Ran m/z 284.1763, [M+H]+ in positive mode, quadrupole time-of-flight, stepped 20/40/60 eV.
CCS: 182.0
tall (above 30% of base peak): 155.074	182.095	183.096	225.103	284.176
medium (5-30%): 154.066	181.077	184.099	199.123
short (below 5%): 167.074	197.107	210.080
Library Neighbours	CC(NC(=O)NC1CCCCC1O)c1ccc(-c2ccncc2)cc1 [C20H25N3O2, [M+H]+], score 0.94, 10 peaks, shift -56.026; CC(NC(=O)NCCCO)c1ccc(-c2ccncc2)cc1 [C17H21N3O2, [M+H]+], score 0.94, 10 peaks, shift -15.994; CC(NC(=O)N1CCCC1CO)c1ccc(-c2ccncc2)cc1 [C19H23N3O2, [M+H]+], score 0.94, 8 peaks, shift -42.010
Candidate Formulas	C9H23ClFN7 (+1.0 ppm), C17H21N3O (+2.0 ppm), C12H21F4N3 (+6.6 ppm), C14H25N3OS (-9.9 ppm); 15 CHNOPSFCl formulas within 10 ppm
Formula	C17H21N3O
Fragments	225.103 C14H13N2O+; 184.099 C12H12N2+; 181.077 C12H9N2+; 155.074 C11H9N+; 154.066 C11H8N+
Name	3-(propan-2-yl)-1-{1-[4-(pyridin-4-yl)phenyl]ethyl}urea
Smiles	CC(C)NC(=O)NC(C)c1ccc(-c2ccncc2)cc1
